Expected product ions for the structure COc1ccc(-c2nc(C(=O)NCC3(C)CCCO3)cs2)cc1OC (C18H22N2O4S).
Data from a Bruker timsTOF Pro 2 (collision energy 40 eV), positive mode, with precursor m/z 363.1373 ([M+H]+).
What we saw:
79.0544 = 2; 81.0698 = 5; 99.0806 = 12; 163.0630 = 3; 169.0322 = 26; 176.0711 = 21; 220.0432 = 21; 248.0381 = 100; 250.0358 = 7; 265.0641 = 4; 266.0526 = 3
CCS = 192.2
